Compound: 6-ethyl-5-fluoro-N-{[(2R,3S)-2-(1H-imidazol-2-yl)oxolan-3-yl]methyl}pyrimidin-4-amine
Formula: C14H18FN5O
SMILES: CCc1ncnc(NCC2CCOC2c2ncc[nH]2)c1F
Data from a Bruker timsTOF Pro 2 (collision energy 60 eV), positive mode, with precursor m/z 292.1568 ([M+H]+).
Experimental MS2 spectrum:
81.0458  20
82.0535  36 (C4H6N2+)
106.0531  46
107.0609  53 (C6H7N2+)
108.0688  100
109.0762  32 (C6H9N2+)
112.0438  25 (C5H5FN2+)
119.0610  41
121.0767  56
125.0518  31 (C6H6FN2+)
139.0549  55
154.0782  86 (C7H9FN3+)
